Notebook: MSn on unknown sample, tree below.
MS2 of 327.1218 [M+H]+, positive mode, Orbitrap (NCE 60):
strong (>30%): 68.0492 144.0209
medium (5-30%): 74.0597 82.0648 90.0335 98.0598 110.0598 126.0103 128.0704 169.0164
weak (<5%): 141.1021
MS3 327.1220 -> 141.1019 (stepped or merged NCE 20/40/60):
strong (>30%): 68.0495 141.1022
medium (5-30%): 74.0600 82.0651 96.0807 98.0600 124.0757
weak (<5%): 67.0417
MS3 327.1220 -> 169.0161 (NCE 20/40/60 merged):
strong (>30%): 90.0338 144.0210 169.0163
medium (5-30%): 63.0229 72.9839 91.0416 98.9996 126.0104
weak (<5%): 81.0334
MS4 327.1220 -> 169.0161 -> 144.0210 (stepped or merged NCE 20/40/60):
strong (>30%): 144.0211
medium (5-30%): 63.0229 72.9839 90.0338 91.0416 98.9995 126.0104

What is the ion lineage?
C14H20ClN4O3+ -(C7H7ClN2O2)-> C7H13N2O+
C14H20ClN4O3+ -(C7H14N2O2)-> C7H6ClN2O+
FORMULA: C14H19ClN4O3
SMILES: CNC(=O)CC1CN(C(=O)NCc2ncccc2Cl)CC1O
